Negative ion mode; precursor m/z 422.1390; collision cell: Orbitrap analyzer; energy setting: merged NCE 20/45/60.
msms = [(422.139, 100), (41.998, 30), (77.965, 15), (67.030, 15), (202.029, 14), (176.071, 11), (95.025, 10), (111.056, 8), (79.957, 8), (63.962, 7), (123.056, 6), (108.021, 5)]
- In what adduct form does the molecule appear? [M-H]-
- Formulas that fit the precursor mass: C19H25N3O6S (-0.3 ppm), C15H21F4N7OS (-0.4 ppm), C19H31ClFNO2S2 (-1.4 ppm); 90 CHNOPSFCl formulas within 5 ppm
- So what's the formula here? C19H25N3O6S
- Product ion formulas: 202.029 C6H8N3O3S-, 176.071 C10H10NO2-, 77.965 NO2S-, 67.030 C3H3N2-, 41.998 CNO-
- What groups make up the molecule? amide, sulfonamide, benzene ring, pyrazole
- What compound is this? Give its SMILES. CCCOc1ccc(C(=O)NS(=O)(=O)c2cnn3c2OCCC3)c(OCCC)c1
